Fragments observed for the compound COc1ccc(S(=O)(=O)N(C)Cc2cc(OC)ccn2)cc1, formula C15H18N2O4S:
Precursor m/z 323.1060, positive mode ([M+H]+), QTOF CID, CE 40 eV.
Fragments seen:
mz=123.0684 int=100.0 C7H9NO+; mz=122.0604 int=38.0 C7H8NO+; mz=151.0873 int=33.1 C8H11N2O+; mz=107.0497 int=30.8 C7H7O+; mz=123.0447 int=18.0; mz=77.0394 int=17.7 C6H5+; mz=171.0117 int=11.9 C7H7O3S+; mz=92.0262 int=7.7 C6H4O+; mz=135.0562 int=6.4 C7H7N2O+; mz=215.0493 int=5.4 C8H11N2O3S+; mz=92.0502 int=4.0 C6H6N+; mz=94.0658 int=3.9 C6H8N+; mz=93.0578 int=2.8 C6H7N+; mz=80.0506 int=2.7 C5H6N+; mz=106.0293 int=2.5 C6H4NO+; mz=78.0351 int=2.0 C5H4N+
